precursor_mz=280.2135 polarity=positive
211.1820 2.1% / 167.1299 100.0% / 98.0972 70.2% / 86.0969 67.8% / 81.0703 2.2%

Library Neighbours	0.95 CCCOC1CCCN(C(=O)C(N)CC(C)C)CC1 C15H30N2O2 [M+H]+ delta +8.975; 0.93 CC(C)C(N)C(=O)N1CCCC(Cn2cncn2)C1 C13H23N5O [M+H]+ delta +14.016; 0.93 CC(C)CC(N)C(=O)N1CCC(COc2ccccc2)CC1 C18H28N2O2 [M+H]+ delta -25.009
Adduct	[M+H]+
Formula	C14H25N5O
Precursor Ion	C14H26N5O+
Fragments	167.1299 C8H15N4+, 98.0972 C6H12N+, 86.0969 C5H12N+
Rdbe	5
Smiles	N1(C(=O)C(N)C(C)(C)C)CCCC(Cn2cncn2)C1
Name	(2S)-2-amino-3,3-dimethyl-1-{3-[(1H-1,2,4-triazol-1-yl)methyl]piperidin-1-yl}butan-1-one
Instrument	Bruker timsTOF Pro 2
Collision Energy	40 eV
Ccs	160.7
